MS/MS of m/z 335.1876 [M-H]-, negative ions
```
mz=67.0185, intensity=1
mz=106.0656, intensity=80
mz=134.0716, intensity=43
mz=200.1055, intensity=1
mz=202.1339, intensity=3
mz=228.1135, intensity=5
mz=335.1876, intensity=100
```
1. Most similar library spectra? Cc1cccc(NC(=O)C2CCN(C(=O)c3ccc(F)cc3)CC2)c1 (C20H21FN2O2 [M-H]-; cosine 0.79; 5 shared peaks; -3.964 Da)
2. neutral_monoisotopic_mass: 336.1950
3. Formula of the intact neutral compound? C20H24N4O
4. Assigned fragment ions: 228.1135 C13H14N3O-; 134.0716 C7H8N3-; 106.0656 C7H8N-
5. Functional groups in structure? amide; benzene ring; piperidine
6. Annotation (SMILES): Cc1cccc(NC(=O)C2CCN(c3ccc(C4CC4)nn3)CC2)c1
7. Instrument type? Orbitrap ID-X
8. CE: merged NCE 20/45/60
